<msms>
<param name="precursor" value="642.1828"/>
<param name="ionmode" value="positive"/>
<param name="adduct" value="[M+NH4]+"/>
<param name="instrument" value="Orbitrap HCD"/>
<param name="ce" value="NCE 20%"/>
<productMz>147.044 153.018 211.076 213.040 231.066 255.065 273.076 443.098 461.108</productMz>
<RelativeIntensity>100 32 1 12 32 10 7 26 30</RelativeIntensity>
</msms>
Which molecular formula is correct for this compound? C31H28O14
What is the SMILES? O=C(C=Cc1ccc(O)cc1)OCC1OC(OC(=O)c2cc(O)c(O)c(O)c2)C(OC(=O)C=Cc2ccc(O)cc2)C(O)C1O
